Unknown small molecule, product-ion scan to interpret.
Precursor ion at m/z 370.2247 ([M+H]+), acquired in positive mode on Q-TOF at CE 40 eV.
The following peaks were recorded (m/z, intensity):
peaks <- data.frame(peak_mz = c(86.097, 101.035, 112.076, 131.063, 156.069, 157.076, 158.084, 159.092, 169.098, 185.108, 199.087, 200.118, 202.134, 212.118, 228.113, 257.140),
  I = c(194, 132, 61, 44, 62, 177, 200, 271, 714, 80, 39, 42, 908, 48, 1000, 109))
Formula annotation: C20H27N5O2
Functional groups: amide, aniline nitrogen, urea, benzene ring, indole, piperidine, piperazine
What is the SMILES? O=C(CNC(=O)N1CCN(c2cccc3[nH]ccc23)CC1)N1CCCCC1
Proposed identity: 4-(1H-indol-4-yl)-N-[2-oxo-2-(piperidin-1-yl)ethyl]piperazine-1-carboxamide
